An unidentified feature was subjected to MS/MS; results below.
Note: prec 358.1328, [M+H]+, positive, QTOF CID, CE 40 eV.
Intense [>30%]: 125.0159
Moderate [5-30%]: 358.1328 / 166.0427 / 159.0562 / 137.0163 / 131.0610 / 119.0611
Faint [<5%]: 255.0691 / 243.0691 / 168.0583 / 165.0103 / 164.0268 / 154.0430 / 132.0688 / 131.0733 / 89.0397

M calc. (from [M+H]+): 358.1328 - 1.0073 = 357.1255 Da
Of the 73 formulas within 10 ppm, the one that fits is C19H20ClN3O2 (+3.1 ppm, RDBE 11).
Major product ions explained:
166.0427 C9H9ClN+, loss of C10H12N2O2
159.0562 C9H7N2O+, loss of C10H14ClNO
131.0610 C8H7N2+, loss of C11H14ClNO2
125.0159 C7H6Cl+, loss of C12H15N3O2; chlorobenzyl
119.0611 C7H7N2+, loss of C12H14ClNO2
These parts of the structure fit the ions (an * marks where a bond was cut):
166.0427 *CCN(*)Cc1cccc(Cl)c1
159.0562 *C(=O)Cn1cnc2ccccc21
131.0610 *Cn1cnc2ccccc21
125.0159 *Cc1cccc(Cl)c1
Answer: C19H20ClN3O2, O=C(Cn1cnc2ccccc21)N(CCCO)Cc1cccc(Cl)c1
